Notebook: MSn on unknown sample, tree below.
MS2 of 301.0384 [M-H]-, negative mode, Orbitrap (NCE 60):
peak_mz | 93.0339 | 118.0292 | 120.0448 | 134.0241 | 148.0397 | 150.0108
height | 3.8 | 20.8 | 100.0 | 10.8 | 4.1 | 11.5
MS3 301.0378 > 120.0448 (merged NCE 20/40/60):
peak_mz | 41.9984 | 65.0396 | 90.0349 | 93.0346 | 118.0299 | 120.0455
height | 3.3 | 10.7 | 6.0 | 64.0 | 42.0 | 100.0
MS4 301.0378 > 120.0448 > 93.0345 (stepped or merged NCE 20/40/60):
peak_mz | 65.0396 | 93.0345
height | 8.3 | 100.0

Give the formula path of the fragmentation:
C15H10ClN2O3- -(C8H4ClNO2)-> C7H6NO- -(CHN)-> C6H5O-
Top-ranked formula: C15H11ClN2O3
Class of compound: Organoheterocyclic compounds / Benzoxazoles
What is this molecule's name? N-(4-Chloro-phenyl)-2-(2-oxo-benzooxazol-3-yl)-acetamide
Inferred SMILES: O=C(Cn1c(=O)oc2ccccc21)Nc1ccc(Cl)cc1
